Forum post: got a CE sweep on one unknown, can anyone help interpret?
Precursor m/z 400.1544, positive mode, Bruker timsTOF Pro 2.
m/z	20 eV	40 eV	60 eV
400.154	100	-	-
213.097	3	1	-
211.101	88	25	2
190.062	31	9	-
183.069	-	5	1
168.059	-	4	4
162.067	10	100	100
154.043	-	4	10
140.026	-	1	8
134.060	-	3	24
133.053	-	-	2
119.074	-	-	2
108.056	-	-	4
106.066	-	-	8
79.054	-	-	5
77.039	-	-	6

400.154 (C20H23ClN5O2+) dominates at low energy and 162.067 (C8H8N3O+) at high energy.
Adduct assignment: [M+H]+. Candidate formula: C20H22ClN5O2. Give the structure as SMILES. Cc1[nH]c2ccnn2c(=O)c1CC(=O)N1CCCN(c2ccccc2Cl)CC1.
